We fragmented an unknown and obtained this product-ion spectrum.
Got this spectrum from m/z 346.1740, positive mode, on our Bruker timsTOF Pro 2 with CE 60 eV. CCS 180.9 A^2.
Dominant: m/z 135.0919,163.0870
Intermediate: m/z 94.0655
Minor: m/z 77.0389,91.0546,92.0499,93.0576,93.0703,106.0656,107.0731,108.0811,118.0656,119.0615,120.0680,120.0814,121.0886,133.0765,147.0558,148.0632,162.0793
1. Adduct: [M+H]+
2. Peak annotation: 163.0870 C9H11N2O+, 135.0919 C8H11N2+, 108.0811 C7H10N+, 94.0655 C6H8N+
3. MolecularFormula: C16H22F3N3O2
4. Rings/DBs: 6
5. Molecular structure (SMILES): C1CC(OC)(C(F)(F)F)CCN1C(=O)Nc1c(C)cc(C)nc1C
